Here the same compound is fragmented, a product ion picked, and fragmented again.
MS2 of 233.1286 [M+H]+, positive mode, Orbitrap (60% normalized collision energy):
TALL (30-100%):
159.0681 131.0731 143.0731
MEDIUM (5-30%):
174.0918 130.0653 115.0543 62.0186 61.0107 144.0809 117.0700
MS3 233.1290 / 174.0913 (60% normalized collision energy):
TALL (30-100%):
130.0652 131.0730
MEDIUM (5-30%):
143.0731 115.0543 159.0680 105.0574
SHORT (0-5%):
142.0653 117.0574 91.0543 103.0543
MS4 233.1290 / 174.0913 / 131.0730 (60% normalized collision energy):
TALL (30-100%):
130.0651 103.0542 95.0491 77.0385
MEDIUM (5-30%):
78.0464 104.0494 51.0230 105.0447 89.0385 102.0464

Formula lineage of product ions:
C13H17N2O2+, minus C2H5NO gives C11H12NO+, minus C2H3O gives C9H9N+
{"formula": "C13H16N2O2", "smiles": "COc1ccc2[nH]cc(CCNC(C)=O)c2c1", "name": "Melatonin"}
